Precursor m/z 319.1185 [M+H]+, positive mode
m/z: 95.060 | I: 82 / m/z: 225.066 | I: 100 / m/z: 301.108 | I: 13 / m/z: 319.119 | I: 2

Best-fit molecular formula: C18H14N4O2. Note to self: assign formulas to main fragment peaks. 301.108 C18H13N4O+, 225.066 C13H9N2O2+, 95.060 C5H7N2+. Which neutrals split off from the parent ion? H2O (water) to 301.108. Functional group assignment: amide; benzene ring; pyridine. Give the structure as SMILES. O=C(Nc1ccccc1C(=O)Nc1ccccn1)c1cccnc1. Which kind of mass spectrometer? Orbitrap ID-X. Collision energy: 20% (normalized).
